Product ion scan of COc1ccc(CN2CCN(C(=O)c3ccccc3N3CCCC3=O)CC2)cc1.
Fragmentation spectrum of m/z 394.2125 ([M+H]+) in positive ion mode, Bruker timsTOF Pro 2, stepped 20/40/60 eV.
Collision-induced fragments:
1) 121.065 <100> C8H9O+
2) 188.072 <89> C11H10NO2+
3) 394.213 <28> C23H28N3O3+
4) 160.077 <19> C10H10NO+
5) 132.081 <8> C9H10N+
6) 77.039 <4> C6H5+
7) 91.054 <4> C7H7+
8) 78.046 <3> C6H6+
Collision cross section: 190.6
